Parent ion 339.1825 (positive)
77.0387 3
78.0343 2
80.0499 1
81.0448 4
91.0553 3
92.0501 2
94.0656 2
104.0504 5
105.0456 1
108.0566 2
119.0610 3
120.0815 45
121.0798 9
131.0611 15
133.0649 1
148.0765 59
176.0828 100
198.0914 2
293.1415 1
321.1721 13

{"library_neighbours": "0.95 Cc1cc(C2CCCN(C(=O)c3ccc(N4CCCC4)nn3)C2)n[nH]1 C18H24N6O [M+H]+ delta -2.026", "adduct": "[M+H]+", "formula": "C19H22N4O2", "fragments": "176.0828 C9H10N3O+; 148.0765 C9H10NO+; 120.0815 C8H10N+", "rdbe": "11", "smiles": "CC1CCN(C(=O)c2ccc(N3CCCC3)nn2)c2c(O)cccc21", "instrument": "Bruker timsTOF Pro 2", "collision_energy": "40 eV", "ccs": "182.7"}
